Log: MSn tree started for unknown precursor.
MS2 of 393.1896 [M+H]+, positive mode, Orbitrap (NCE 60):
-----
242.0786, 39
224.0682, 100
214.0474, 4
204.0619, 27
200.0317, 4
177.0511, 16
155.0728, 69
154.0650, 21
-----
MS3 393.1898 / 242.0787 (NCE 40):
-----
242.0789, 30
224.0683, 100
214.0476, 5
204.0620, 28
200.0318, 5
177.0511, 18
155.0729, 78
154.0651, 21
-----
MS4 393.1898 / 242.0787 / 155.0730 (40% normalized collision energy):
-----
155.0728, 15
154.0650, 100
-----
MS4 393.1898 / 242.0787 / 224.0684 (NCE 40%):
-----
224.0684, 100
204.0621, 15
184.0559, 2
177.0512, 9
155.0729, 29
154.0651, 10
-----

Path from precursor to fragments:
C20H24F3N4O+, minus C8H13N3 gives C12H11F3NO+, minus CH2F3O gives C11H9N+
C20H24F3N4O+, minus C8H13N3 gives C12H11F3NO+, minus H2O gives C12H9F3N+
Based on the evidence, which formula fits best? C20H23F3N4O. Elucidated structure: O=C(c1ccc(C(F)(F)F)cc1N1CCCC1)N1CCC(c2cn[nH]c2)CC1.
